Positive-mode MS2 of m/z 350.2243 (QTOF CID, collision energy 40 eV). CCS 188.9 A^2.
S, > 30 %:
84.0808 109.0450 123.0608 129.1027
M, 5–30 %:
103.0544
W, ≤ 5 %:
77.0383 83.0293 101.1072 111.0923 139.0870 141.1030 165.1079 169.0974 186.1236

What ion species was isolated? [M+H]+
Neutral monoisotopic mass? 349.2166
Formula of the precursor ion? C19H29FN3O2+
Main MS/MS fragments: 186.1236 C8H16N3O2+, 169.0974 C8H13N2O2+, 139.0870 C7H11N2O+, 129.1027 C6H13N2O+, 123.0608 C8H8F+, 109.0450 C7H6F+, 84.0808 C5H10N+
Which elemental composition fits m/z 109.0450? C7H6F+
Neutral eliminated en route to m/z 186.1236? C11H13F
Diagnostic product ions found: 109.0450 = fluorobenzyl
Identify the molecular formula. C19H28FN3O2
Calc. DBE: 7
Groups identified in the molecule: amide, lactam, secondary amine, benzene ring, aryl fluoride
Structure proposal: CC(C)(C)C(NCC(=O)NC1CCCCNC1=O)c1cccc(F)c1
